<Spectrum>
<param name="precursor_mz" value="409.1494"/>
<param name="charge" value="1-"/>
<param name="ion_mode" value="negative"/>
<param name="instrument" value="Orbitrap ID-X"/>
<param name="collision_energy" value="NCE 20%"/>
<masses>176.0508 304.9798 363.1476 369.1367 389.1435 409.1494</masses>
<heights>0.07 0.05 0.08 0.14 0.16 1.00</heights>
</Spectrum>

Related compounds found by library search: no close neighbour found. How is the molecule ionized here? [M-H]-. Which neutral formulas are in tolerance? C19H21F3N4O3 (+0.2 ppm), C18H32Cl2N2O2S (+1.3 ppm), C20H26O9 (-2.5 ppm); 77 CHNOPSFCl formulas within 5 ppm. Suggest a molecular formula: C19H21F3N4O3. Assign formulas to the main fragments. 389.1435 C19H19F2N4O3-; 369.1367 C19H18FN4O3-. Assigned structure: c1cn(CC(=O)N2CCOCC2)nc1NC(=O)c1ccccc1CCC(F)(F)F.
